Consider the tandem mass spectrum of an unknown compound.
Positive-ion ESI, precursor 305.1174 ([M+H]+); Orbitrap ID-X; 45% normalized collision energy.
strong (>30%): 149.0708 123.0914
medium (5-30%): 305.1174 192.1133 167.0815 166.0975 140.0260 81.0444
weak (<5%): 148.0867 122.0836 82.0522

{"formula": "C15H17ClN4O", "smiles": "CC(NC(=O)c1cnc2n1CCCC2)c1ccc(Cl)cn1"}
